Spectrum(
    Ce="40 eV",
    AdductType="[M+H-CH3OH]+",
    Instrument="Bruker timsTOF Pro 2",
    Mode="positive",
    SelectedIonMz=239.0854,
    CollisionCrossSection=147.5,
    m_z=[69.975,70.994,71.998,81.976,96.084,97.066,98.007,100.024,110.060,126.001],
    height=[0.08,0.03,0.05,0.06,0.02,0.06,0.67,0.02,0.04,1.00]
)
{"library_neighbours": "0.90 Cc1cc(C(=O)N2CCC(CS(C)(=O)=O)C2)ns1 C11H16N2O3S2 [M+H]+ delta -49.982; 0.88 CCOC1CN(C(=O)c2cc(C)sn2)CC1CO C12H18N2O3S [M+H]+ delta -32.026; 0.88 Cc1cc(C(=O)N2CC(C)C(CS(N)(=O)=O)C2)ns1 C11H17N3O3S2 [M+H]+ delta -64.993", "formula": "C12H18N2O3S", "fragments": "126.001 C5H4NOS+; 110.060 C6H8NO+; 98.007 C4H4NS+; 97.066 C6H9O+; 81.976 C3NS+", "groups": "amide, alcohol, methoxy, piperidine", "name": "[3-methoxy-1-(5-methyl-1,2-thiazole-3-carbonyl)piperidin-3-yl]methanol", "smiles": "COC1(CO)CCCN(C(=O)c2cc(C)sn2)C1"}
